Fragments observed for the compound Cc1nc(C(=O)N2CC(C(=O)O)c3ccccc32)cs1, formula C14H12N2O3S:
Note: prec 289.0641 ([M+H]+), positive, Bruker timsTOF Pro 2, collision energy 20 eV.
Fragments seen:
Peak m/z	Abund	assignment
126.002	1000	C5H4NOS+
118.066	574	C8H8N+
289.065	316	C14H13N2O3S+
144.012	112
243.059	108	C13H11N2OS+
